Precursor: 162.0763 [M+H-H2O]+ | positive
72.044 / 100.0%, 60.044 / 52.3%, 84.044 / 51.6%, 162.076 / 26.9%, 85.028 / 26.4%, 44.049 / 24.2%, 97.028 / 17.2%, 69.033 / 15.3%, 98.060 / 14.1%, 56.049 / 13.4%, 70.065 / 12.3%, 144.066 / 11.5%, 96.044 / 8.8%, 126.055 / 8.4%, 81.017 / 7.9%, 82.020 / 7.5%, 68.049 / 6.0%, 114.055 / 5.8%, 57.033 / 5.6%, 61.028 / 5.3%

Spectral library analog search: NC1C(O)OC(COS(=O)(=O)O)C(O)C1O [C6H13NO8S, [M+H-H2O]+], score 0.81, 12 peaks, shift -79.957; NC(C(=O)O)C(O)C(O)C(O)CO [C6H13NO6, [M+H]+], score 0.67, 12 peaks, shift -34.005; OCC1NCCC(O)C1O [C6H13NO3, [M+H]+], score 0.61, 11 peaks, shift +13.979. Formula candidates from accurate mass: C6H13NO5 (+1.2 ppm), C7H17NS2 (-3.6 ppm). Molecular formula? C6H13NO5. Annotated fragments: 85.028 C4H5O2+, 84.044 C4H6NO+, 72.044 C3H6NO+, 60.044 C2H6NO+, 44.049 C2H6N+. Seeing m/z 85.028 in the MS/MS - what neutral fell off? C2H7NO2. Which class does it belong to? Organooxygen compounds / Carbohydrates and carbohydrate conjugates. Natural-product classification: Carbohydrates / Aminosugars and aminoglycosides. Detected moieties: aldehyde, alcohol, primary amine. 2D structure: NC(C=O)C(O)C(O)C(O)CO. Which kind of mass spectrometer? Orbitrap ID-X. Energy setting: 30% (normalized).
